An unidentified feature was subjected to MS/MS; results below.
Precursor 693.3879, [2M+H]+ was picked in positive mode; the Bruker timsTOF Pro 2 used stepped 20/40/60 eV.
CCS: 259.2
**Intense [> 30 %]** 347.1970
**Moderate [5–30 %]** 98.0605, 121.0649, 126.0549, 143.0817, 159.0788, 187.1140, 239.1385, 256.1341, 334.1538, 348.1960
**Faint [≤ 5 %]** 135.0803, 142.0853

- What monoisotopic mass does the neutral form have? 346.1893
- Elemental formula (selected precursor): C38H53N4O8+
- What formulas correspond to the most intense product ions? 347.1970 C19H27N2O4+, 239.1385 C12H19N2O3+, 143.0817 C6H11N2O2+
- Can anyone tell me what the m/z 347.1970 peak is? C19H27N2O4+
- Formula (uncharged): C19H26N2O4
- Ring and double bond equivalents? 8
- What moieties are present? amide, lactam, methoxy, benzene ring
- Proposed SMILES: COc1ccc(C2(CNC(=O)C3CC(=O)N(C)C3)CCOCC2)cc1
- What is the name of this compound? N-{[4-(4-methoxyphenyl)oxan-4-yl]methyl}-1-methyl-5-oxopyrrolidine-3-carboxamide
